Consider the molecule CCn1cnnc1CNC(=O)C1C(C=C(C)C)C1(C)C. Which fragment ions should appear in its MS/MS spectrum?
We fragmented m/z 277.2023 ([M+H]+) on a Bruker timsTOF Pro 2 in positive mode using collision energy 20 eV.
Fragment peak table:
strong (>30%): 123.1177 127.0988
medium (5-30%): 151.1128 277.2023
weak (<5%): 81.0704 98.0720 109.0653 110.0715
